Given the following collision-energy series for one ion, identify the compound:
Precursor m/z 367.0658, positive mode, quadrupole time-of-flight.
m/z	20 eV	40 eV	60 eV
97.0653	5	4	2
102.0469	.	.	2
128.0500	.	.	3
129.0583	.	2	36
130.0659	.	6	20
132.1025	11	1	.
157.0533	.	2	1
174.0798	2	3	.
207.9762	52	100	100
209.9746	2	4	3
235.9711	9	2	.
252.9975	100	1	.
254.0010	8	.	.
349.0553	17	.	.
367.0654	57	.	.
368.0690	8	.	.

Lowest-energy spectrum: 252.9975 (C10H10BrN2O+) on top. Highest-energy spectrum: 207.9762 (C9H7BrN+) on top.
What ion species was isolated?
[M+H]+
Top-ranked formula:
C16H19BrN2O3
Identity:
2-(6-bromo-1H-indol-3-yl)-N-[4-(hydroxymethyl)oxan-4-yl]acetamide
Predicted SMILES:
O=C(Cc1c[nH]c2cc(Br)ccc12)NC1(CO)CCOCC1
